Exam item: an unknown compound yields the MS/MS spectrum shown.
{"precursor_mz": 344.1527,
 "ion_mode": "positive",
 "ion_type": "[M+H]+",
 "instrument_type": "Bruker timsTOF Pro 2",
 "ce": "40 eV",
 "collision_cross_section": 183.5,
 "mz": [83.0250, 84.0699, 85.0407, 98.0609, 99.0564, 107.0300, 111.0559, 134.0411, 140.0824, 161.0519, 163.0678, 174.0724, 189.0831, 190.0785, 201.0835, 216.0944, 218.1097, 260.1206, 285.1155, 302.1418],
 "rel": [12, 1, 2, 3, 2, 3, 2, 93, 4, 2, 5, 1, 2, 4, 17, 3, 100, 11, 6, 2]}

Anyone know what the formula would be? C17H18FN5O2. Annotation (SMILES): c1(CN2CCC(NC(C)=O)(c3nc(C)no3)C2)cc(C#N)ccc1F.
